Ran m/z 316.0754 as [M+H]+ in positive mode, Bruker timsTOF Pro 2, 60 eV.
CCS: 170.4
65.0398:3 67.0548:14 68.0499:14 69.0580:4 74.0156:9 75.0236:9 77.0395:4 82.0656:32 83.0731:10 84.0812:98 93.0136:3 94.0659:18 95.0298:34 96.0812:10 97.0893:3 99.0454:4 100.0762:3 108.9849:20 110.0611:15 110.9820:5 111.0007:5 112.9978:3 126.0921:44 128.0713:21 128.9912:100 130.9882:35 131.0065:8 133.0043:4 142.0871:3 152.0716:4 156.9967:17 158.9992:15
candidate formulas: C14H15ClFNO4 (+2.4 ppm), C10H8F3N7O2 (-3.3 ppm), C12H11F6NO2 (-4.0 ppm); 62 CHNOPSFCl formulas within 10 ppm
formula: C14H15ClFNO4
smiles: O=C(O)C1CCCN(C(=O)COc2ccc(F)c(Cl)c2)C1
